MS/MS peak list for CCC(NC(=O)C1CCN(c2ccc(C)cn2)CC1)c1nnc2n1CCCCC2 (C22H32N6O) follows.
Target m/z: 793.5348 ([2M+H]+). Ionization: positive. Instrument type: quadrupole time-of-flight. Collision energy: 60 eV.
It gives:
138.1007: 3 <C7H12N3+> | 175.0869: 3 <C10H11N2O+> | 178.1345: 8 <C10H16N3+> | 185.1072: 3 <C12H13N2+> | 195.1610: 14 <C10H19N4+> | 203.1177: 64 <C12H15N2O+> | 397.2717: 100 <C22H33N6O+>
CCS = 274.5
